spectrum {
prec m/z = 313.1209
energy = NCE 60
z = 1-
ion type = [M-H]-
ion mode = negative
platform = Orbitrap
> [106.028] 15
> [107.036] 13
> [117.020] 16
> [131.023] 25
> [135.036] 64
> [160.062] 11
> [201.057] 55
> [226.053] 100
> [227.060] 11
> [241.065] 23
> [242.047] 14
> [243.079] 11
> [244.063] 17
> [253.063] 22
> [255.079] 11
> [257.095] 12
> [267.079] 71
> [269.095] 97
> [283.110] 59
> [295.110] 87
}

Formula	C15H15FN6O
Fragments	295.110 C15H12FN6-, 283.110 C14H12FN6-, 269.095 C13H10FN6-, 267.079 C13H8FN6-, 253.063 C12H6FN6-, 226.053 C11H5FN5-, 131.023 C5HN5-, 117.020 C5HN4-
Groups	aniline nitrogen; benzene ring; morpholine; imidazole; pyrimidine; aryl fluoride
Name	N-(4-fluorophenyl)-6-morpholino-9H-purin-2-amine
Smiles	Fc1ccc(Nc2nc(N3CCOCC3)c3[nH]cnc3n2)cc1
